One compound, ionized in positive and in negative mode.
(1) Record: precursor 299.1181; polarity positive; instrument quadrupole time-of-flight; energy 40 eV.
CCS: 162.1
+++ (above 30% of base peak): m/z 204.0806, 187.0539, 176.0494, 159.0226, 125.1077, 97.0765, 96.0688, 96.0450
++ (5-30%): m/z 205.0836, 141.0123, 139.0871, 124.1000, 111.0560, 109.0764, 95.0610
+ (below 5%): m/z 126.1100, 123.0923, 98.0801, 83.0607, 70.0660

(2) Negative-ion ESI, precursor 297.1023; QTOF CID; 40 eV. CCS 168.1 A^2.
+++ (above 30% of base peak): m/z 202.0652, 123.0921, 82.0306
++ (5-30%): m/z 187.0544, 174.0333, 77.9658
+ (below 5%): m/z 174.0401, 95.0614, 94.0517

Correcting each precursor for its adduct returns 298.1108 from 299.1181 as [M+H]+; 298.1096 from 297.1023 as [M-H]-.
1. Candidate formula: C12H18N4O3S
2. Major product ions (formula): from the [M-H]- precursor, 202.0652 C7H12N3O2S-; 187.0544 C7H11N2O2S-; 174.0333 C5H8N3O2S-; 123.0921 C7H11N2-; 82.0306 C4H4NO-
3. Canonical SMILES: CCn1nc(C)c(S(=O)(=O)NCc2ocnc2C)c1C
